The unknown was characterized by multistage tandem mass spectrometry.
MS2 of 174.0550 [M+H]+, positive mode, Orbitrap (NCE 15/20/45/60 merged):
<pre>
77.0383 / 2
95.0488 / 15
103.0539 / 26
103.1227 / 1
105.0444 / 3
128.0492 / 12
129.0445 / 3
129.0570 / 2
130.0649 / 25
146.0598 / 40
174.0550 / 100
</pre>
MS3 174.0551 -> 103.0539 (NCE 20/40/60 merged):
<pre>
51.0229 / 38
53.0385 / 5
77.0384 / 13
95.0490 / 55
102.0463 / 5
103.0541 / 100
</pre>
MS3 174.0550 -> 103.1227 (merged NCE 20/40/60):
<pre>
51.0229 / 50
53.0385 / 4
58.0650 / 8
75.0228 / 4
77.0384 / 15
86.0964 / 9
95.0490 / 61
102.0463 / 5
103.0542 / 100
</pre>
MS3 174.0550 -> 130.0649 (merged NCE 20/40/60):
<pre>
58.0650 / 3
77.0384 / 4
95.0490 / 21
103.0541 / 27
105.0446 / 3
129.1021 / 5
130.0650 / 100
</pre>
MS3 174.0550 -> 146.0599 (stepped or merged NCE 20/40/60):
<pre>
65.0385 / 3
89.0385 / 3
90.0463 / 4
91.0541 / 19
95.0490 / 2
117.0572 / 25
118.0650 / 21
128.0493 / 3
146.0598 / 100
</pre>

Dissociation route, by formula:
C10H8NO2+ -(CO2)-> C9H8N+
C10H8NO2+ -(CO)-> C9H8NO+
Q: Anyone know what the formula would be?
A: C10H7NO2
Q: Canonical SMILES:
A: O=C(O)c1cncc2ccccc12
Q: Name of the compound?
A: Isoquinoline-4-carboxylic acid
